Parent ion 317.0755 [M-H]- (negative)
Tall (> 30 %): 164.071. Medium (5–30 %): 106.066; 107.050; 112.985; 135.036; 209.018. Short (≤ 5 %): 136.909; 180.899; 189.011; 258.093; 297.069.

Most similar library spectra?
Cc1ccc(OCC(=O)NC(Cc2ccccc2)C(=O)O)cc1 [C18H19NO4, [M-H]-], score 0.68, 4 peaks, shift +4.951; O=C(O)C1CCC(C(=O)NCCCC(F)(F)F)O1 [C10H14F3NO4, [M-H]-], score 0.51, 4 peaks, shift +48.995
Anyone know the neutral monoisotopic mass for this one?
318.0838
Candidate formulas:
C13H13F3N2O4 (+0.1 ppm), C14H17F2O4P (-1.5 ppm), C11H24ClO4PS (+2.0 ppm), C16H15FN2O2S (-3.3 ppm); 36 CHNOPSFCl formulas within 5 ppm
Neutral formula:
C16H15FN2O2S
Give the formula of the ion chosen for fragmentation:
C16H14FN2O2S-
Molecular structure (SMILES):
Cc1ccccc1OCC(=O)NC(=S)Nc1ccccc1F
State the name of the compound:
N-[(2-fluorophenyl)carbamothioyl]-2-(2-methylphenoxy)acetamide
Instrument:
Orbitrap ID-X
Energy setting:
20% (normalized)
